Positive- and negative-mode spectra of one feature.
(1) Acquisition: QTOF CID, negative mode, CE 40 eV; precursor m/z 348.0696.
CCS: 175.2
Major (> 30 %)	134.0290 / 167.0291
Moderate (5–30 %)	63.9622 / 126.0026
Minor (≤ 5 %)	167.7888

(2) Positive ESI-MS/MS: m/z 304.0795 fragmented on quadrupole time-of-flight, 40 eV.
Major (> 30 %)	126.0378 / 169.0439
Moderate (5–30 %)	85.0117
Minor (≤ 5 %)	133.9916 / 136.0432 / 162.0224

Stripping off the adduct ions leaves 303.0714 from 348.0696 as [M+HCOO]-, 303.0722 from 304.0795 as [M+H]+.
{"formula": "C11H17N3O3S2", "fragments": "from the [M+H]+ precursor, 169.0439 C7H9N2OS+; 136.0432 C4H10NO2S+; 126.0378 C6H8NS+", "name": "N-[2-(2-methyl-1,3-thiazol-4-yl)ethyl]-1,1-dioxo-1lambda6-thiomorpholine-4-carboxamide", "smiles": "Cc1nc(CCNC(=O)N2CCS(=O)(=O)CC2)cs1"}
